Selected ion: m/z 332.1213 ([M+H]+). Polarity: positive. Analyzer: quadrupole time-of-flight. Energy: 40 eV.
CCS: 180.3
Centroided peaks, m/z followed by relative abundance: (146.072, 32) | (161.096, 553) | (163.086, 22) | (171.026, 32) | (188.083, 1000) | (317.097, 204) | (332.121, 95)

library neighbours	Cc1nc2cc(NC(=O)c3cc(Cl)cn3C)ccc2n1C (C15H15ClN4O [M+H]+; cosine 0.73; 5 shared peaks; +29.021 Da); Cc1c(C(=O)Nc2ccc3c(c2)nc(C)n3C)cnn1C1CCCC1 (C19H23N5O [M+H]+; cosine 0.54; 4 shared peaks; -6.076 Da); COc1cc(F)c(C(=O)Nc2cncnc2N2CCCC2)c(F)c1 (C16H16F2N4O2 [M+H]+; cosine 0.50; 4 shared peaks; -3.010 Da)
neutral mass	331.1132
candidate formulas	C17H15F2N3O2 (+2.4 ppm), C14H22ClN3O2S (+5.7 ppm), C10H12F3N9O (+7.0 ppm), C10H20F2N3O5P (+9.5 ppm); 59 CHNOPSFCl formulas within 10 ppm
formula	C17H15F2N3O2
fragments	317.097 C16H13F2N3O2+, 171.026 C8H5F2O2+
rdbe	11
groups	amide, methoxy, benzene ring, imidazole, aryl fluoride
smiles	COc1c(F)ccc(F)c1C(=O)Nc1ccc2c(c1)nc(C)n2C
